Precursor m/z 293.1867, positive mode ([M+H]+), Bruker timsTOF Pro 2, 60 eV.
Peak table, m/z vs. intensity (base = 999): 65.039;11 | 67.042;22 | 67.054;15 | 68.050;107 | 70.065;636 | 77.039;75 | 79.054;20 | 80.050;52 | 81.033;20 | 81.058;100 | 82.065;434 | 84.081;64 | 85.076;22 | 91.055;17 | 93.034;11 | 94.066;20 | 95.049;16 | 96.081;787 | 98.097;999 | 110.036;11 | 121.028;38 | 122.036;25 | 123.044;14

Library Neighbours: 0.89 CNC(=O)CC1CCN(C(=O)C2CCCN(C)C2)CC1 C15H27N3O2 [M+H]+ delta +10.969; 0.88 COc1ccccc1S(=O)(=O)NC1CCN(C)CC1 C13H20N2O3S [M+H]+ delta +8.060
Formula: C16H24N2O3
Smiles: CCOc1ccccc1OCC(=O)NC1CCCN(C)C1
